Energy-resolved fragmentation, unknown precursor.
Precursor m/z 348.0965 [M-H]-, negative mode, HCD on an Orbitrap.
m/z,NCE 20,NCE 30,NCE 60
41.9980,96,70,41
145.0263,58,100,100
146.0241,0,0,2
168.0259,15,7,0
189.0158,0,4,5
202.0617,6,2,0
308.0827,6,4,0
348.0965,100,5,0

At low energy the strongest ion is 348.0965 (C17H13F3N3O2-), but at high energy 145.0263 (C7H4F3-) outgrows it.
FRAGMENTS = 145.0263 C7H4F3-, 41.9980 CNO-
FORMULA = C17H14F3N3O2
SMILES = Cn1nccc1-c1ccc(CNC(=O)c2ccccc2C(F)(F)F)o1
